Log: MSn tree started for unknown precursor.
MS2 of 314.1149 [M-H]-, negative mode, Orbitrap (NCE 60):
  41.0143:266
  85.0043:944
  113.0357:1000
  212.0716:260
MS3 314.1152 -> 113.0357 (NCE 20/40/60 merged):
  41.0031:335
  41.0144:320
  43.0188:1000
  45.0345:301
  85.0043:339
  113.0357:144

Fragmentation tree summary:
C16H16N3O4- -(C12H11NO2)-> C4H5N2O2-
Formula	C16H17N3O4
Smiles	Cc1ccc(C)cc1N1C(=O)C2NN=C(C(=O)OCC)C2C1=O
Name	ethyl 5-(2,5-dimethylphenyl)-4,6-dioxo-1,3a,4,5,6,6a-hexahydropyrrolo[3,4-c]pyrazole-3-carboxylate
